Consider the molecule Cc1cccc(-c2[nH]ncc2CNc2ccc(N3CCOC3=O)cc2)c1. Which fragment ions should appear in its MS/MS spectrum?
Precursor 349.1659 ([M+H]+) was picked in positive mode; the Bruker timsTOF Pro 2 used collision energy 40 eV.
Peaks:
130.066 96
144.081 249
154.065 115
156.068 75
159.092 65
171.092 999
179.082 64
191.082 124
